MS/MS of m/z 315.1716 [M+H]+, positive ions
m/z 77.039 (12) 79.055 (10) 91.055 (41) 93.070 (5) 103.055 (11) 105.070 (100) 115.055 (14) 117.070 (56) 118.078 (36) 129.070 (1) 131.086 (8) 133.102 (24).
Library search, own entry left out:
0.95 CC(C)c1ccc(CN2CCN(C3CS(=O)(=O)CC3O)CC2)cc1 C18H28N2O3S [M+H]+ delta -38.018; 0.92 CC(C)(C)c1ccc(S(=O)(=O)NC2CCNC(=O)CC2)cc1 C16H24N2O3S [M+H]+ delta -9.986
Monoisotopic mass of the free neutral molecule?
314.1630
Empirical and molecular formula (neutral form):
C18H22N2O3
Connectivity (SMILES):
CC(C)c1ccc(CNC(=O)c2ncoc2C2CCCO2)cc1
Which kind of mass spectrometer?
Bruker timsTOF Pro 2
CE:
60 eV
CCS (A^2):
181.0
